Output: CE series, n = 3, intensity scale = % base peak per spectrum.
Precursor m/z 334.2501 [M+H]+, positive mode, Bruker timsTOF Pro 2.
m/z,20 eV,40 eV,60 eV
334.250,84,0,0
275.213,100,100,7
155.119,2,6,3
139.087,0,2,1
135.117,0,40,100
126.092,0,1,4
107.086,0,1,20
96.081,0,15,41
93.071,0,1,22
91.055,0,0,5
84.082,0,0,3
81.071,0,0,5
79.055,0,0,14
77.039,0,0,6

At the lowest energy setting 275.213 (C17H27N2O+) is the base peak; at the highest, 135.117 (C10H15+) is.
Write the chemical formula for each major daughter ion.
275.213 C17H27N2O+, 135.117 C10H15+, 107.086 C8H11+, 96.081 C6H10N+, 93.071 C7H9+, 79.055 C6H7+
Write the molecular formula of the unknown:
C19H31N3O2
Annotated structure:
NC(=O)CC1CCCCN1CC(=O)NC1C2CC3CC(C2)CC1C3
